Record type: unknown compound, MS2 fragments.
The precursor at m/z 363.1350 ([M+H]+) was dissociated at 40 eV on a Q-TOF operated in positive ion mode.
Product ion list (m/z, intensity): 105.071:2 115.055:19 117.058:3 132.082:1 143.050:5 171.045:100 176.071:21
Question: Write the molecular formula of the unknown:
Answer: C21H18N2O4
Question: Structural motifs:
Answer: amide; phenol; carbamate; benzene ring
Question: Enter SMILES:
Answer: O=C(NCc1cccc(N2CCOC2=O)c1)c1cc2ccccc2cc1O
